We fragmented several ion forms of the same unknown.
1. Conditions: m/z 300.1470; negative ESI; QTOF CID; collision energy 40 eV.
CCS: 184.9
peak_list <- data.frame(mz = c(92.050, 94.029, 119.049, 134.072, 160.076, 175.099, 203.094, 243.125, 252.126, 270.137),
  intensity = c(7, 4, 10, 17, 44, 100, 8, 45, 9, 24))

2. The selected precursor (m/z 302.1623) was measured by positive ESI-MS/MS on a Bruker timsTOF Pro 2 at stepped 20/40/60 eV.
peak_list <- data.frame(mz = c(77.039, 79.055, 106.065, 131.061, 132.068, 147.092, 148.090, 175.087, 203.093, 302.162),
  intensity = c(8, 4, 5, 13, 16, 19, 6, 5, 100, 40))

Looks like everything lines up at 301.1543 from 300.1470 as [M-H]-; 301.1550 from 302.1623 as [M+H]+ neutral.
FORMULA: C15H19N5O2
FRAGMENTS: from the [M-H]- precursor, 270.137 C14H16N5O-, 252.126 C14H14N5-, 243.125 C13H15N4O-, 175.099 C9H11N4-, 134.072 C7H8N3-
SMILES: Cc1nn(C)c(C)c1-c1cc(C(=O)NC2C3COCC32)[nH]n1
